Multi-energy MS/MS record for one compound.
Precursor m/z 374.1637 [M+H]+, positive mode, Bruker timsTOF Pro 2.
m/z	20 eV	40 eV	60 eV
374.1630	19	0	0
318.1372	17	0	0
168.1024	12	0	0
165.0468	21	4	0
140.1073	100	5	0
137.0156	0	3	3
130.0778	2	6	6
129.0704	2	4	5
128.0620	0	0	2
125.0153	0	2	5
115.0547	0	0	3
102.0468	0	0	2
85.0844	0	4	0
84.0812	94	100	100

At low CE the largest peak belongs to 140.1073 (C8H14NO+); by high CE, 84.0812 (C5H10N+) is largest.
{"fragments": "318.1372 C17H21ClN3O+, 165.0468 C10H10Cl+, 140.1073 C8H14NO+, 84.0812 C5H10N+", "formula": "C20H24ClN3O2", "smiles": "Clc1cccc(C2(c3noc(C4CCCCN4C(=O)CC)n3)CCC2)c1"}
